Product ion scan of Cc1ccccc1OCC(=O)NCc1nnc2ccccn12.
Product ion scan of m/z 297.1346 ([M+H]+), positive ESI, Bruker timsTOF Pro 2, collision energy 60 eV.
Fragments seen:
strong (>30%): 93.0452 120.0561 [C6H6N3+] 133.0640 [C9H9O+] 147.0672 [C7H7N4+] 160.0514 [C8H6N3O+]
medium (5-30%): 78.0344 91.0547 [C7H7+] 132.0564 [C7H6N3+]
Ion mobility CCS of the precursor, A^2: 167.9
